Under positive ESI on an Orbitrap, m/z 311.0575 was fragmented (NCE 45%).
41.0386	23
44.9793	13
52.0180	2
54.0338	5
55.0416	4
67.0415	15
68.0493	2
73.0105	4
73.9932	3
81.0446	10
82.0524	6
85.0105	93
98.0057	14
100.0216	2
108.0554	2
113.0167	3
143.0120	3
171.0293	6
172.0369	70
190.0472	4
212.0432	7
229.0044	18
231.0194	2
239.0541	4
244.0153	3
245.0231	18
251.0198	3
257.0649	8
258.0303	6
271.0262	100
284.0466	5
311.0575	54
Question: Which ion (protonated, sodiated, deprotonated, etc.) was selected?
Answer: [M+H]+
Question: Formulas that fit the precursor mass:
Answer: C15H7FN4O3 (0.0 ppm), C13H9F3N4S (+0.7 ppm), C15H15FO2S2 (+1.5 ppm); 38 CHNOPSFCl formulas within 5 ppm
Question: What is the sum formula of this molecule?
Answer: C13H9F3N4S
Question: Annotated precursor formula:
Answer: C13H10F3N4S+
Question: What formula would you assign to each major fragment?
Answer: 271.0262 C10H6F3N4S+, 41.0386 C3H5+
Question: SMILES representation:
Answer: c1ccc(C(F)(F)F)cc1-c1nnc2sc(C3CC3)nn12
